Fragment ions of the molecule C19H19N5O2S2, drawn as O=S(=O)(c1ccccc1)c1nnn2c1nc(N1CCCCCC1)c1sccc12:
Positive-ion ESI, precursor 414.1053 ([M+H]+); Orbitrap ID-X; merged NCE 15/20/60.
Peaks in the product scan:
S 30-100% at m/z 233.098 / 250.101 / 322.137 / 338.132.
M 5-30% at m/z 55.054 [C4H7+] / 190.043 / 224.040.
